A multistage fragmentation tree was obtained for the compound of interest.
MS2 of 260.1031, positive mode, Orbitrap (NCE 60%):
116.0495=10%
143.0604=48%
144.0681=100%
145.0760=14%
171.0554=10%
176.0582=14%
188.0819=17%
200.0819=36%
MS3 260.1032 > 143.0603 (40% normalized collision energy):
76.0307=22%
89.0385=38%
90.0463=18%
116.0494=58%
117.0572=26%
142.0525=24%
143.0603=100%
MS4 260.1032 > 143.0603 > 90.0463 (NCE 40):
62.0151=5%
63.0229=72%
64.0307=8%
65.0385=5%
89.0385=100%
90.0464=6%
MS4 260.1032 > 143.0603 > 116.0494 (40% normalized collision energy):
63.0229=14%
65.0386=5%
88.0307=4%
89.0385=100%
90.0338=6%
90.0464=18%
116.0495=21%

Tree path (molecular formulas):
C13H14N3O3+ -(C4H7NO3)-> C9H7N2+ -(CHN)-> C8H6N+
Which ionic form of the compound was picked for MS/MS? [M+H]+
What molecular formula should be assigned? C13H13N3O3
Give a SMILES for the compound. O=C(O)CCNC(=O)c1cccc(-n2ccnc2)c1
